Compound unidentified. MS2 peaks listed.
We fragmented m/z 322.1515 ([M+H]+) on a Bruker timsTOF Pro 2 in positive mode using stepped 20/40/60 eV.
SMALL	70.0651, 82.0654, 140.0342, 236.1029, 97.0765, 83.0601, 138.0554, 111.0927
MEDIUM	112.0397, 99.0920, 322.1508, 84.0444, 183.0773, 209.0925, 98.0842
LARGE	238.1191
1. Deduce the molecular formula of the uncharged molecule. C14H19N5O4
2. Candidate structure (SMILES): Cc1nc(CN2CCN(C(=O)CN3C(=O)CCC3=O)CC2)no1
3. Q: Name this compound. 1-(2-{4-[(5-methyl-1,2,4-oxadiazol-3-yl)methyl]piperazin-1-yl}-2-oxoethyl)pyrrolidine-2,5-dione
